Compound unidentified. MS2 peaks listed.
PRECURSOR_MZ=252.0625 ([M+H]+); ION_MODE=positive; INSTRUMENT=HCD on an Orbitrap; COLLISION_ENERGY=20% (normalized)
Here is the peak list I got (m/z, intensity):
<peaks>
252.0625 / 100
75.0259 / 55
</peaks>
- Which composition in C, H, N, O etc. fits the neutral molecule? C11H13N3S2
- Report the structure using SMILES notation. CSCCNc1nc(-c2cccnc2)cs1
